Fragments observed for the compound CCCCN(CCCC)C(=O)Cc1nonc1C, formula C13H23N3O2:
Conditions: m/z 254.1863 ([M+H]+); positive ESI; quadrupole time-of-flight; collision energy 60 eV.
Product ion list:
DOMINANT: 97.0407 [C4H5N2O+] | INTERMEDIATE: 84.0823 [C5H10N+]; 111.0559; 130.1596 [C8H20N+] | MINOR: 87.0563; 124.0512 [C5H6N3O+]
